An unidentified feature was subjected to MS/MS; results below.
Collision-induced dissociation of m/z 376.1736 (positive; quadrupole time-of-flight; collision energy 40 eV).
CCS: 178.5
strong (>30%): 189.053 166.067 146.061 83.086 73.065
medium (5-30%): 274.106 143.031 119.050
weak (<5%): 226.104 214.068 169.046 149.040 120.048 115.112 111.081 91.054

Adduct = [M+H]+
Formula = C18H24F3NO4
Smiles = COC(=O)C(C)(C)C(C)(C)NC(=O)C(C)Oc1ccccc1C(F)(F)F
